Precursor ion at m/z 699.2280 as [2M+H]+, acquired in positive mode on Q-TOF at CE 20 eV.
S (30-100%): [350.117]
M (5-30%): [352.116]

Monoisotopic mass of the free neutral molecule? 349.1096
Formula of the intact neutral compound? C16H19N3O4S
Assign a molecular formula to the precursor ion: C32H39N6O8S2+
Can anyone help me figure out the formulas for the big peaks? 350.117 C16H20N3O4S+
Ring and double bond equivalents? 9
